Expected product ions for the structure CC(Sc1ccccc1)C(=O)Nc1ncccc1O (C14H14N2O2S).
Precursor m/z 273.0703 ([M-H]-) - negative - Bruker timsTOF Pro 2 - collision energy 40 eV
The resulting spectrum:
mid [5-30%]: 109.0170
high [30-100%]: 109.0404 [C5H5N2O-]; 109.0125 [C6H5S-]
